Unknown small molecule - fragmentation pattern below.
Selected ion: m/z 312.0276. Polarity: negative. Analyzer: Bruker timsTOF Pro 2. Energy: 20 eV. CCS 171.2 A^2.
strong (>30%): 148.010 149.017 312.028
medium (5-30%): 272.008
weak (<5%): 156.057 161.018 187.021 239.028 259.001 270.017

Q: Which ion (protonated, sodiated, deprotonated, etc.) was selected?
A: [M-H]-
Q: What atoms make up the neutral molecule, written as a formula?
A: C15H11N3OS2
Q: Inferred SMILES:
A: c1csc(-c2cnc(CSc3nc4ccccc4[nH]3)o2)c1
